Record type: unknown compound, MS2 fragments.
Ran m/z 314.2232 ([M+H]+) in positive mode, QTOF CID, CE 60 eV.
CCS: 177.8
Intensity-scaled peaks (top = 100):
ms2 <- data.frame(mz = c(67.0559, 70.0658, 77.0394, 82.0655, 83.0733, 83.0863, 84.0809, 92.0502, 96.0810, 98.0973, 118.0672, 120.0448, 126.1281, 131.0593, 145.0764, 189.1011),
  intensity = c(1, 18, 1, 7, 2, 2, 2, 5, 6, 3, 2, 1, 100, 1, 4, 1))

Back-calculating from [M+H]+, 314.2232 - 1.0073 yields a neutral mass of 313.2159 Da.
Mass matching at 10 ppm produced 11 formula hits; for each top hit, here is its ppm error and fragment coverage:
C19H27N3O +1.6 ppm, 99%
C17H32NO2P -3.6 ppm, 97%
C12H24FN9 +6.6 ppm, 96%
Candidate C19H27N3O preferred (+1.6 ppm, RDBE 8); candidates such as C17H32NO2P achieve the same coverage only with more heteroatom kinds.
Fragment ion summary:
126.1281 C8H16N+, loss of C11H12N2O
96.0810 C6H10N+, loss of C13H18N2O
92.0502 C6H6N+, loss of C13H22N2O
82.0655 C5H8N+, loss of C14H20N2O
70.0658 C4H8N+, loss of C15H20N2O
Fragment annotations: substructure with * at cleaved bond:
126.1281 *C(C)C1CCN(C)CC1
96.0810 *C1CCN(C)CC1
92.0502 *Nc1cccc(*)c1
82.0655 *C1CCN(*)CC1
Note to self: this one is Cc1nc(-c2cccc(NC(C)C3CCN(C)CC3)c2)oc1C, C19H27N3O.
